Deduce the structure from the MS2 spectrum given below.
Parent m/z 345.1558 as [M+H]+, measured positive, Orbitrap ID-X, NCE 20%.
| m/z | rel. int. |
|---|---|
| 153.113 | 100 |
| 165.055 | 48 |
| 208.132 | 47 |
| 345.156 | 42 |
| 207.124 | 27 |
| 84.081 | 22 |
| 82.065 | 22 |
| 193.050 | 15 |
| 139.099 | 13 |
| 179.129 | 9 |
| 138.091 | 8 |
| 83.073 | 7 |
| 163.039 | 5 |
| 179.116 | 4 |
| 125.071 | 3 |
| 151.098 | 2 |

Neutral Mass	344.1485
Precursor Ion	C17H21N4O4+
Fragments	207.124 C10H15N4O+; 165.055 C9H9O3+; 153.113 C7H13N4+; 84.081 C5H10N+; 82.065 C5H8N+
Formula	C17H20N4O4
Rdbe	10
Groups	amide, benzene ring, piperidine
Smiles	CC(Oc1ccc2c(c1)OCO2)C(=O)N1CCC(n2nccn2)CC1
